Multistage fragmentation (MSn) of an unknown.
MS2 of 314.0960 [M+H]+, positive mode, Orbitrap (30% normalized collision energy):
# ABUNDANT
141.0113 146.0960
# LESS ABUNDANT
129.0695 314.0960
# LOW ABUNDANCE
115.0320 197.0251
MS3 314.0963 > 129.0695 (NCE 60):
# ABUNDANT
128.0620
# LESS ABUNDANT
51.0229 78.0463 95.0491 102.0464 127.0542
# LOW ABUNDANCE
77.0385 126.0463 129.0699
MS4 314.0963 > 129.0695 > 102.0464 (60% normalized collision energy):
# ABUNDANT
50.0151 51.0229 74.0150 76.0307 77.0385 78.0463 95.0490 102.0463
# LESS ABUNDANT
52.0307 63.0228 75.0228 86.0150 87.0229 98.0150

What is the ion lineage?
C16H16N3O2S+ -(C6H7N3O2S)-> C10H9+ -(C2H3)-> C8H6+
Q: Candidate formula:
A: C16H15N3O2S
Q: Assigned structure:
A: Cc1cc(N2C(=O)C3CCC(c4ccccc4)N3C2=O)sn1
